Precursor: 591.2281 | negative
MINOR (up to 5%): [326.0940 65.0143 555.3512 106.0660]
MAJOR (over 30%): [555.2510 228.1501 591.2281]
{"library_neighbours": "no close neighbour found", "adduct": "[M+Cl]-", "formula": "C31H33FN6O3", "fragments": "555.2510 C31H32FN6O3-, 228.1501 C14H18N3-", "rdbe": "18", "smiles": "Cc1ccc(-n2nc(C(C)(C)C)cc2NC(=O)NCc2cc(F)ccc2Oc2ccc3c(cnn3CCO)c2)cc1", "name": "Pexmetinib", "instrument": "Orbitrap ID-X, MSn scans merged into one pseudo-MS2", "collision_energy": "stepped or merged NCE 15/20/40/60"}
